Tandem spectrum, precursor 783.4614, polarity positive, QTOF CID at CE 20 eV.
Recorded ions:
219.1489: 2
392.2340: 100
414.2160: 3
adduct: [2M+H]+
formula: C24H29N3O2
fragments: 392.2340 C24H30N3O2+
groups: amide, urea, benzene ring, pyrrolidine
smiles: O=C(NC1CCN(C(=O)CCc2ccccc2)C1)NC1CCC1c1ccccc1
